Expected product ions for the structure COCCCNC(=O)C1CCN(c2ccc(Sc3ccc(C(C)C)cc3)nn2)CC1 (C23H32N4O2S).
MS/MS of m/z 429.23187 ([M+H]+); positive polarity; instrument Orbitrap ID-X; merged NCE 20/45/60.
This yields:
82.06469:6 95.04867:10 123.02570:4 149.04155:3 151.05713:21 160.08648:6 164.05236:3 258.10575:33 312.15293:38 335.16122:5 340.14763:44 429.23172:100
